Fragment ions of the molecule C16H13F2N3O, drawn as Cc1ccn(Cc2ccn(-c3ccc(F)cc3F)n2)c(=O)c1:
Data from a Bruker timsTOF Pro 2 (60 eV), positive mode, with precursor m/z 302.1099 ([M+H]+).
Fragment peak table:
strong (>30%): 113.0203 126.0314 140.0312 153.0389 166.0468
medium (5-30%): 120.0251 146.0406 148.0312 152.0311 164.0363 193.0578
CCS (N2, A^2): 165.8
